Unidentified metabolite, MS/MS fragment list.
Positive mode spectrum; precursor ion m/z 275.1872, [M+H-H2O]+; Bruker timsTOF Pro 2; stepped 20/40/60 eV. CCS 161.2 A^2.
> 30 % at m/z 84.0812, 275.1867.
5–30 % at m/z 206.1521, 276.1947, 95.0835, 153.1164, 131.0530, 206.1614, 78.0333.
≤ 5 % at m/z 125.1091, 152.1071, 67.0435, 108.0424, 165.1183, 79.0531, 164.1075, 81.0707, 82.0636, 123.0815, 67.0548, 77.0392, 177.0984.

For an [M+H-H2O]+ ion, the uncharged species has mass 275.1872 + 17.0033 = 292.1905 Da.
10 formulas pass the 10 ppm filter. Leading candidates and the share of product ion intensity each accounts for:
C15H24N4O2 +1.9 ppm, 82%
C12H25FN4O3 -2.0 ppm, 64%
C8H21FN10O +7.2 ppm, 76%
C12H28N4O2S -9.6 ppm, 68%
The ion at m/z 123.0815 discriminates the candidates: C15H24N4O2 gives C8H11O+, while C8H21FN10O offers no subformula.
Given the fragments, C15H24N4O2 is the most plausible formula (+1.9 ppm; RDBE 6).
Peak-by-peak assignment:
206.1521 C13H20NO+, loss of C2H3N3
152.1071 C9H14NO+, loss of C6H9N3
84.0812 C5H10N+, loss of C10H13N3O; tetrahydropyridinium (piperidine type)
78.0333 C5H4N+, loss of C10H19N3O
67.0435 C4H5N+, loss of C11H18N3O
Annotation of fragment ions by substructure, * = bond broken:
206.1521 *C1CCCN(C(=O)CC2CCCCC2*)C1
84.0812 *C1CCCN(*)C1
All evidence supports C15H24N4O2 with the connectivity O=C(CC1CCCCC1O)N1CCCC(n2ccnn2)C1.
